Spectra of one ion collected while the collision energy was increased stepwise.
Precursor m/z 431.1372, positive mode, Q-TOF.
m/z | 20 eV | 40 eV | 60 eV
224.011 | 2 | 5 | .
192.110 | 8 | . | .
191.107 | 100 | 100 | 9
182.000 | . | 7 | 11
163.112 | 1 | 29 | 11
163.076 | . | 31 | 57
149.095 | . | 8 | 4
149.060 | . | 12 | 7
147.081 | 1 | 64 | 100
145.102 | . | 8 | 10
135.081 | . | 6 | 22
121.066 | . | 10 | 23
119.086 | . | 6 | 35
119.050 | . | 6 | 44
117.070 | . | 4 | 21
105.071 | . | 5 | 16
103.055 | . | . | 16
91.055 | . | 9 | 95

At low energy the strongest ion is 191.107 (C12H15O2+), but at high energy 147.081 (C10H11O+) outgrows it.
1. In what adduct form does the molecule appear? [M+H]+
2. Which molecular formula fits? C22H23ClN2O5
3. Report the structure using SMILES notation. CCOc1cc2c(cc1CNC(=O)CCn1c(=O)oc3cc(Cl)ccc31)OC(C)C2
